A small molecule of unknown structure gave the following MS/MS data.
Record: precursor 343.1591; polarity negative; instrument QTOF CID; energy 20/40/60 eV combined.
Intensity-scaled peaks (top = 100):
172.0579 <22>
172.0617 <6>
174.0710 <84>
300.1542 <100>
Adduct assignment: [M-H]-. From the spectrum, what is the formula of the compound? C18H21FN4O2. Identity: 4-[5-(4-fluorophenyl)-1-methyl-1H-pyrrole-2-amido]piperidine-1-carboxamide. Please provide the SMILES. Cn1c(C(=O)NC2CCN(C(N)=O)CC2)ccc1-c1ccc(F)cc1.
